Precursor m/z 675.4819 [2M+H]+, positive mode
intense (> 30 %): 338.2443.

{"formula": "C18H31N3O3", "precursor_ion": "C36H63N6O6+", "fragments": "338.2443 C18H32N3O3+", "instrument": "Bruker timsTOF Pro 2", "collision_energy": "20 eV", "ccs": "267.7"}
